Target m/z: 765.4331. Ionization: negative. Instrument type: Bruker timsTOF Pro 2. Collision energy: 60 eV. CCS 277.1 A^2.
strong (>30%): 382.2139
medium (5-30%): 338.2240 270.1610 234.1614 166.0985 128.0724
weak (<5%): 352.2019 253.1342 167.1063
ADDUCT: [2M-H]-
FORMULA: C22H29N3O3
FRAGMENTS: 382.2139 C22H28N3O3-; 338.2240 C21H28N3O-; 128.0724 C6H10NO2-
SMILES: Cc1ccc(Cn2nc(C)c(CCC(=O)N3CCC(C)(C(=O)O)C3)c2C)cc1
NAME: 1-(3-{3,5-dimethyl-1-[(4-methylphenyl)methyl]-1H-pyrazol-4-yl}propanoyl)-3-methylpyrrolidine-3-carboxylic acid
